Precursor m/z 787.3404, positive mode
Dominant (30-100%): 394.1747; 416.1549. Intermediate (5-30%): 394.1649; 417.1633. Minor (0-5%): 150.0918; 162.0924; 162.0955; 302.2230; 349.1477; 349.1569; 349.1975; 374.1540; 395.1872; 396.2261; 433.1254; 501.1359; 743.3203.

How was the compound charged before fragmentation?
[2M+H]+
Theoretical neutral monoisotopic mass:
393.1664
Molecular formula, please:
C20H22F3N3O2
Compound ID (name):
N-ethyl-4-[({[(1R)-1-[4-(trifluoromethyl)phenyl]ethyl]carbamoyl}amino)methyl]benzamide
Any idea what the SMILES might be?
C(NC(=O)NC(C)c1ccc(C(F)(F)F)cc1)c1ccc(C(=O)NCC)cc1
Instrument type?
Bruker timsTOF Pro 2
CE:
20 eV
Collision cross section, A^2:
267.5
